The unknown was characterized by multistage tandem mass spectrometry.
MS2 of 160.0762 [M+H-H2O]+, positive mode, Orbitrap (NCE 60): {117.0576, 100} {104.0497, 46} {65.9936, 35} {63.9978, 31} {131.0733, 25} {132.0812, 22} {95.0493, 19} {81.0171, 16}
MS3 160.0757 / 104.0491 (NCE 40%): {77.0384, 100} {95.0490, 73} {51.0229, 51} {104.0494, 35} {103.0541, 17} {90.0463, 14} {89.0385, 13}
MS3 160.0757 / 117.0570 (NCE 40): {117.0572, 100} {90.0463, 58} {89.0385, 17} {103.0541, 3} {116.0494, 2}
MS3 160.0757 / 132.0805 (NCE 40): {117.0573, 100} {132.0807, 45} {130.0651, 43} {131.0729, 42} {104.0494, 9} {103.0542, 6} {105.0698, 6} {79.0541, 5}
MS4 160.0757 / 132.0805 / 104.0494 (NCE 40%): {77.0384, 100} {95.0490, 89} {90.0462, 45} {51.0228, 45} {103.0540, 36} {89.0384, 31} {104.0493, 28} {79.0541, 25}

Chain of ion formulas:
C10H10NO+, minus C3H4O gives C7H6N+
C10H10NO+, minus C2H3O gives C8H7N+
C10H10NO+, minus CO gives C9H10N+, minus C2H4 gives C7H6N+
What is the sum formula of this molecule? C10H11NO2
Which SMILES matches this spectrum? c12cc(C(=O)O)ccc1NCCC2
